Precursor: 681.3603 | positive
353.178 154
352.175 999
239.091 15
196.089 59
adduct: [2M+Na]+
neutral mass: 329.1852
formula: C17H23N5O2
fragments: 352.175 C17H23N5NaO2+
smiles: COC1CC(C(=O)Nc2ccn(CCc3ccncc3)n2)N(C)C1
instrument: Bruker timsTOF Pro 2
collision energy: 60 eV
ccs: 253.3
